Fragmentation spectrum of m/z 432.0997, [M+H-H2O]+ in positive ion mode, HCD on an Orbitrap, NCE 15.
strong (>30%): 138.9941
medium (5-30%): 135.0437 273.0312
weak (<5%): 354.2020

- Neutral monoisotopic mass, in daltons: 449.1030
- Formulas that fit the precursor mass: C25H20ClNO5 (0.0 ppm), C15H24Cl2F3N5OS (-0.2 ppm), C19H15F4N7S (-3.5 ppm); 149 CHNOPSFCl formulas within 5 ppm
- Chemical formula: C25H20ClNO5
- Annotated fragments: 138.9941 C7H4ClO+, 135.0437 C8H7O2+
- Informative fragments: 135.0437 = methylenedioxybenzyl or methoxybenzoyl
- Propose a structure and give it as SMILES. CC(C(=O)c1ccc(Cl)cc1)C1(O)C(=O)N(Cc2ccc3c(c2)OCO3)c2ccccc21
- Name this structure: 1-(1,3-benzodioxol-5-ylmethyl)-3-[2-(4-chlorophenyl)-1-methyl-2-oxoethyl]-3-hydroxy-1,3-dihydro-2H-indol-2-one
